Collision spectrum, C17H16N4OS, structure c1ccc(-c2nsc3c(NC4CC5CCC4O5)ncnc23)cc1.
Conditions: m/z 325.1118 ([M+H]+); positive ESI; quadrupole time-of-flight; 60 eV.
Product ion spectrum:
77.0397 999
229.0550 942
212.0291 890
79.0553 473
185.0180 243
202.0444 211
132.0690 165
104.0508 141
187.0336 129
175.0335 95
99.0025 71
126.0127 66
158.0070 46
159.0806 44
116.0506 41
97.0652 40
CCS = 179.8
